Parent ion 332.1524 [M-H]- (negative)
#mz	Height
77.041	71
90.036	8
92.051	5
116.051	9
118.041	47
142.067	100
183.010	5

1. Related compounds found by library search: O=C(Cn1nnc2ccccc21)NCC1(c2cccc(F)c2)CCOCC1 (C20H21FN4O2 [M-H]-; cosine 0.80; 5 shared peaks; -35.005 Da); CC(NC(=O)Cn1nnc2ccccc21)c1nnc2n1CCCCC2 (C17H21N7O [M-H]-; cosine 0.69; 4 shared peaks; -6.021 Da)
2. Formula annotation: C19H19N5O
3. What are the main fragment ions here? 142.067 C10H8N-, 118.041 C6H4N3-, 116.051 C8H6N-
4. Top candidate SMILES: O=C(Cn1nnc2ccccc21)NCCCc1c[nH]c2ccccc12
5. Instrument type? Bruker timsTOF Pro 2
6. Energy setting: 60 eV
7. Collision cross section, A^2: 176.2
